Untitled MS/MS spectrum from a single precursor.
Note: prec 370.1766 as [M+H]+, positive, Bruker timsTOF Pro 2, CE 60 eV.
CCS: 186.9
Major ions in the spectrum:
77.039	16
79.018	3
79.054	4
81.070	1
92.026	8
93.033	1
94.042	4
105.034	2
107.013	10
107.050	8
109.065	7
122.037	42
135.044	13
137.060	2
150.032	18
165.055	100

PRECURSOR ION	C20H24N3O4+
FRAGMENTS	165.055 C9H9O3+; 135.044 C8H7O2+; 107.050 C7H7O+; 107.013 C6H3O2+; 77.039 C6H5+
DIAGNOSTIC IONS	135.044 = methylenedioxybenzyl or methoxybenzoyl, 105.034 = benzoyl, 77.039 = phenyl
FORMULA	C20H23N3O4
RDBE	11
GROUPS	amide, methoxy, benzene ring, pyridine, pyrrolidine
SMILES	c1cncc(CNC(=O)C2CCCN2C(=O)c2ccc(OC)cc2OC)c1
